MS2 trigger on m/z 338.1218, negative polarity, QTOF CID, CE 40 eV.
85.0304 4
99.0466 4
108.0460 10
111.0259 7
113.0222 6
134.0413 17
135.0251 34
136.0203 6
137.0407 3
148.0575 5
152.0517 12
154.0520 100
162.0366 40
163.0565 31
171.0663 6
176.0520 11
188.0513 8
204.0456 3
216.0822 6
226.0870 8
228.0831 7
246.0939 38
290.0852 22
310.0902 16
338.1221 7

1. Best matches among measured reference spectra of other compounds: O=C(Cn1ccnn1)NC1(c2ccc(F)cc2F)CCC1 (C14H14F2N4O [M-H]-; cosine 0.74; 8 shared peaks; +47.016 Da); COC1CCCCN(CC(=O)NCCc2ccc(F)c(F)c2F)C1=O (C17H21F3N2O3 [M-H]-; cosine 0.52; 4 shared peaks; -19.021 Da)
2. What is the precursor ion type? [M-H]-
3. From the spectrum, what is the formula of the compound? C17H19F2NO4
4. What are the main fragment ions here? 310.0902 C15H14F2NO4-, 290.0852 C15H13FNO4-, 246.0939 C14H13FNO2-, 228.0831 C14H11FNO-, 188.0513 C11H7FNO-, 176.0520 C10H7FNO-, 134.0413 C8H5FN-, 108.0460 C6H6NO-
5. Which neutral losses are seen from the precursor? C2H4 (ethylene) to 310.0902
6. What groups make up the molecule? carboxylic acid; amide; benzene ring; aryl fluoride
7. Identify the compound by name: rac-(2R,3R,5R)-5-{[1-(2,4-difluorophenyl)cyclobutyl]carbamoyl}-3-methyloxolane-2-carboxylic acid
8. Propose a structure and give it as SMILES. CC1CC(C(=O)NC2(c3ccc(F)cc3F)CCC2)OC1C(=O)O
